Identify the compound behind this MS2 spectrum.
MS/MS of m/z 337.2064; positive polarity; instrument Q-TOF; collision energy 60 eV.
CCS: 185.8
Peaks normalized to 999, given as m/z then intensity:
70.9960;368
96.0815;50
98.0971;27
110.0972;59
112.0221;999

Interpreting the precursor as [M+H]+ gives M = 337.2064 - 1.0073, i.e. 336.1991 Da.
Formula: C17H28N4OS, +2.2 ppm, RDBE 6 (one of 24 candidates at 10 ppm).
Going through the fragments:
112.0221 C5H6NS+, loss of C12H23N3O
110.0972 C7H12N+, loss of C10H17N3OS
96.0815 C6H10N+, loss of C11H19N3OS
Identified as 1-({1-[(2-methyl-1,3-thiazol-4-yl)methyl]piperidin-4-yl}methyl)-3-(3-methylbut-2-en-1-yl)urea (C17H28N4OS); SMILES: CC(C)=CCNC(=O)NCC1CCN(Cc2csc(C)n2)CC1
